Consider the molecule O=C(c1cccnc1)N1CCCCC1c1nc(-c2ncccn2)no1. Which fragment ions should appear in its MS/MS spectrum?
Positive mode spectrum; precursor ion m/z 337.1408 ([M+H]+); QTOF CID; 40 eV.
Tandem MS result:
MID-SIZE PEAKS:
78.034 [C5H4N+] 189.103 [C11H13N2O+]
BIG PEAKS:
106.029 [C6H4NO+]
